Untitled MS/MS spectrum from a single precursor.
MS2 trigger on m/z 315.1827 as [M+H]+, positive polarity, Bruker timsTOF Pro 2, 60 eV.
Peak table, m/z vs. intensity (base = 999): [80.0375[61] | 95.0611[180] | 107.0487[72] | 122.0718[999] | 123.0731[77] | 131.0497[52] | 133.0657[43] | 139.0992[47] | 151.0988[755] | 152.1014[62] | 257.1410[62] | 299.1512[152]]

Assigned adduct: [M+H]+. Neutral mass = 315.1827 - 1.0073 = 314.1754 Da.
formula_candidates=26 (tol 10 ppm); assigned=C17H22N4O2; error=+3.7 ppm; rdbe=9
Product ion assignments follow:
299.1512 C16H19N4O2+, loss of CH4
257.1410 C14H17N4O+, loss of C3H6O
151.0988 C7H11N4+, loss of C10H12O2
122.0718 C6H8N3+, loss of C11H15NO2
107.0487 C7H7O+, loss of C10H16N4O; hydroxybenzyl
Cleaved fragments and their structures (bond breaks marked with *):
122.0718 *c1ccnc(N(C)C)n1
All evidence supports C17H22N4O2 with the connectivity COc1cc2c(cc1OC)CN(c1ccnc(N(C)C)n1)CC2.
